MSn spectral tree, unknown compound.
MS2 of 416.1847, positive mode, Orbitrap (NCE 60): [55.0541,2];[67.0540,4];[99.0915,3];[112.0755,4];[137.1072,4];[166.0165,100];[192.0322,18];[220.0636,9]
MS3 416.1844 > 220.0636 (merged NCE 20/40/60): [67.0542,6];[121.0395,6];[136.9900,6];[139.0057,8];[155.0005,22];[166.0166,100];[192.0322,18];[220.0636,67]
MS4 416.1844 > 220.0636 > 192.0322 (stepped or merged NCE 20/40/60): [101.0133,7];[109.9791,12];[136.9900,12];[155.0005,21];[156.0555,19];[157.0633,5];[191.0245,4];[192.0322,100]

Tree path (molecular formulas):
C21H27ClN5O2+ -(C10H16N2O2)-> C11H11ClN3+ -(C2H4)-> C9H7ClN3+
1. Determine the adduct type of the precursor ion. [M+H]+
2. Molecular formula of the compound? C21H26ClN5O2
3. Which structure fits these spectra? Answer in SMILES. CC(=O)N1CCN(CC#CCOC2CCN(c3ncc(C#N)cc3Cl)CC2)CC1
4. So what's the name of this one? 6-(4-{[4-(4-acetylpiperazin-1-yl)but-2-yn-1-yl]oxy}piperidin-1-yl)-5-chloropyridine-3-carbonitrile
